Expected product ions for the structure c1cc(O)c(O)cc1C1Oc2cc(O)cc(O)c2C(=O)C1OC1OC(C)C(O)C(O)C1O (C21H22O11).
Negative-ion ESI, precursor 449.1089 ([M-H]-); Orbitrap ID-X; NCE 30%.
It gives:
# Strong [> 30 %]
151.0028, 285.0396
# Medium [5–30 %]
125.0236, 151.0392, 178.9976, 180.0055, 297.0970, 303.0500
# Weak [≤ 5 %]
169.0131, 177.0183, 323.0772
